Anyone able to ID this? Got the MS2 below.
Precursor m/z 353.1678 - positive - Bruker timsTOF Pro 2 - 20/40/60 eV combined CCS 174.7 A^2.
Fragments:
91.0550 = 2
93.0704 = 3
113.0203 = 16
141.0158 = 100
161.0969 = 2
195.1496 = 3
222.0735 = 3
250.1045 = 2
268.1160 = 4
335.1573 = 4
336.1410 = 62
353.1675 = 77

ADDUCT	[M+H]+
FORMULA	C18H22F2N2O3
GROUPS	amide, benzene ring, piperidine, aryl fluoride
SMILES	C1CC(CC2OCCC2C(N)=O)CCN1C(=O)c1cccc(F)c1F
